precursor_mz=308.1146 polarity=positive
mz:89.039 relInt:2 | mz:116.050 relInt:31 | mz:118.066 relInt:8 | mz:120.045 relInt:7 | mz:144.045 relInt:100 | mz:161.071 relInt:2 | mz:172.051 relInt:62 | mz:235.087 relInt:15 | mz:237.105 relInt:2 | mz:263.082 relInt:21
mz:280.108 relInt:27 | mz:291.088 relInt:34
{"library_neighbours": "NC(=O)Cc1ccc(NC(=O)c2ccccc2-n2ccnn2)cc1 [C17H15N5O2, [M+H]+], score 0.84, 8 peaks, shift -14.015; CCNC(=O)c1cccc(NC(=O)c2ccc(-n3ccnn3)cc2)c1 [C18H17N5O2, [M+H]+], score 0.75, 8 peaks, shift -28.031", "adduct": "[M+H]+", "formula": "C16H13N5O2", "precursor_ion": "C16H14N5O2+", "neutral_losses": "H3N (ammonia) to 291.088", "rdbe": "13", "smiles": "NC(=O)c1cccc(NC(=O)c2ccccc2-n2ccnn2)c1", "instrument": "Bruker timsTOF Pro 2", "collision_energy": "20 eV", "ccs": "162.0"}
